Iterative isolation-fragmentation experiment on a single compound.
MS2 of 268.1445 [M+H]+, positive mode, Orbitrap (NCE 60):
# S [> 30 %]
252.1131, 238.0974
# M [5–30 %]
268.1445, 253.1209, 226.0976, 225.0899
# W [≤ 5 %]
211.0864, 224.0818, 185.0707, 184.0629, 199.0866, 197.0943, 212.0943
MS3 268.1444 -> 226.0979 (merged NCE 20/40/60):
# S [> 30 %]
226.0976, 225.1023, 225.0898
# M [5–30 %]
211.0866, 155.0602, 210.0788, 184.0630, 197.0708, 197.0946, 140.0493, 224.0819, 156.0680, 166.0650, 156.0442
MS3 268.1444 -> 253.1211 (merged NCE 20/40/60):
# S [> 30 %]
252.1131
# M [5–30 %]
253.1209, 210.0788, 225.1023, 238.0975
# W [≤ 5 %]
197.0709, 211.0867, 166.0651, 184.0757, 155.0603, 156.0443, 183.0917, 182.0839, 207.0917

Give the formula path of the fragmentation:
C16H18N3O+ -(C3H6)-> C13H12N3O+
C16H18N3O+ -(CH3)-> C15H15N3O+
FORMULA	C16H17N3O
SMILES	C(C)(C)c1cc(-c2cncn2C)c2cccc(O)c2n1
